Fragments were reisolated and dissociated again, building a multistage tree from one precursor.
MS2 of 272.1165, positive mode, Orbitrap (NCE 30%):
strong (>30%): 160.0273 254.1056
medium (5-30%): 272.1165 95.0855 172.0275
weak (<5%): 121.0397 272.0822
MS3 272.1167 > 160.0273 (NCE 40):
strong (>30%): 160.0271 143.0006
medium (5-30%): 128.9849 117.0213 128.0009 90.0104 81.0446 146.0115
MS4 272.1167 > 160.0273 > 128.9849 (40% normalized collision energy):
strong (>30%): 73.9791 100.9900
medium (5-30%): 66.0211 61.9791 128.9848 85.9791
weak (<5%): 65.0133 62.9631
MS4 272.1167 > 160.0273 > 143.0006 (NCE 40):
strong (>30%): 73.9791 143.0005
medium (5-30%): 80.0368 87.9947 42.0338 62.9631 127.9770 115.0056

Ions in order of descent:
C12H19ClN3O2+ -(C7H12O)-> C5H7ClN3O+ -(CH5N)-> C4H2ClN2O+
C12H19ClN3O2+ -(C7H12O)-> C5H7ClN3O+ -(H3N)-> C5H4ClN2O+
{"adduct": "[M+H]+", "formula": "C12H18ClN3O2", "smiles": "COc1ncc(Cl)c(NCC2(O)CCCCC2)n1"}
